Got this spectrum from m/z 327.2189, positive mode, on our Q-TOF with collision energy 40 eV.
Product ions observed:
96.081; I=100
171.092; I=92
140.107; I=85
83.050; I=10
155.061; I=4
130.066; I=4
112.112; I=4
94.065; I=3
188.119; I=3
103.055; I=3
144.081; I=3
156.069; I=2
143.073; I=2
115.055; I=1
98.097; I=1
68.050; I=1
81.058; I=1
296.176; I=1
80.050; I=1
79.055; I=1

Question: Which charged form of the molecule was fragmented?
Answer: [M+H]+
Question: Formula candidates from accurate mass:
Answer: C17H31N2O2P (-2.1 ppm), C19H26N4O (+2.9 ppm), C13H28F2N4O3 (-4.1 ppm), C15H32ClFN2O2 (-6.2 ppm), C16H32F2O2S (+7.7 ppm); 19 CHNOPSFCl formulas within 10 ppm
Question: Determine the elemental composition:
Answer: C19H26N4O
Question: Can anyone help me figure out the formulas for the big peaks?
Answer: 171.092 C11H11N2+; 155.061 C10H7N2+; 140.107 C8H14NO+; 130.066 C9H8N+; 112.112 C7H14N+; 96.081 C6H10N+; 94.065 C6H8N+; 83.050 C5H7O+
Question: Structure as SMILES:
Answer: CN1CCC(CC(=O)NCc2cccc(-c3cnn(C)c3)c2)CC1
Question: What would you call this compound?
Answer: N-{[3-(1-methyl-1H-pyrazol-4-yl)phenyl]methyl}-2-(1-methylpiperidin-4-yl)acetamide
